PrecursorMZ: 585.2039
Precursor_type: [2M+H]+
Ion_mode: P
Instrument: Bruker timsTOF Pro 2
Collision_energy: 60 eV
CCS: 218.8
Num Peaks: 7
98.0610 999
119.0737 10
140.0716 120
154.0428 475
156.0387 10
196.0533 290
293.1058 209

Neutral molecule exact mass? 292.0979
Annotated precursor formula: C30H35Cl2N4O4+
Assign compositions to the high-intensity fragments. 293.1058 C15H18ClN2O2+, 196.0533 C10H11ClNO+, 154.0428 C8H9ClN+, 140.0716 C7H10NO2+, 98.0610 C5H8NO+
Predicted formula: C15H17ClN2O2
Calc. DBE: 8
Which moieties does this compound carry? amide, lactam, benzene ring, aryl chloride
Give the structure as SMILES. O=C1CCCC(CC(=O)N2CCc3ccc(Cl)cc32)N1
